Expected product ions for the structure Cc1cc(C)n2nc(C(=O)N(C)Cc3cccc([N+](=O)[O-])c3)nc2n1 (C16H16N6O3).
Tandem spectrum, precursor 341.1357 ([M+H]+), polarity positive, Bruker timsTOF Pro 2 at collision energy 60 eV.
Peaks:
* 90.0469 : 1000 "C7H6+"
* 89.0389 : 558 "C7H5+"
* 136.0399 : 166 "C7H6NO2+"
* 107.0610 : 80 "C6H7N2+"
* 175.0620 : 78 "C8H7N4O+"
* 78.0468 : 47 "C6H6+"
* 120.0562 : 35
* 93.0455 : 27
CCS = 178.0
